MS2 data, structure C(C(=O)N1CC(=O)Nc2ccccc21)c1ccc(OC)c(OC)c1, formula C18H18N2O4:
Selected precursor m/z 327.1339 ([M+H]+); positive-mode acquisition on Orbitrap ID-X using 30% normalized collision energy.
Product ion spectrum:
121.076/33 (C7H9N2+);147.055/4 (C8H7N2O+);149.071/44 (C8H9N2O+);151.075/100 (C9H11O2+);281.129/2 (C17H17N2O2+)
